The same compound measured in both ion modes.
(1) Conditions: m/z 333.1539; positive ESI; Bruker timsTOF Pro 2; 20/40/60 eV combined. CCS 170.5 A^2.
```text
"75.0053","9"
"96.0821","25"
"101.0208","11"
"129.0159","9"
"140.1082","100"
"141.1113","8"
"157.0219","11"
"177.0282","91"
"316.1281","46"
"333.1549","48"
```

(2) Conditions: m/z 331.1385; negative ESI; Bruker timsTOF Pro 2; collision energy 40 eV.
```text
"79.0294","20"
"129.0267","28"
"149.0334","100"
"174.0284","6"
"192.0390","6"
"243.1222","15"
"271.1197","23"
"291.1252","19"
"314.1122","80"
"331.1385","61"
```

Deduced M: 332.1466 from 333.1539 as [M+H]+, 332.1458 from 331.1385 as [M-H]-.
Neutral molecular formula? C14H19F3N4O2
Write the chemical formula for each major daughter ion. from the [M+H]+ precursor, 316.1281 C14H17F3N3O2+, 177.0282 C6H4F3N2O+, 140.1082 C8H14NO+, 96.0821 C6H10N+
SMILES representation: Cc1c(C(F)(F)F)n[nH]c1C(=O)N1CCCC(CC(N)=O)CC1
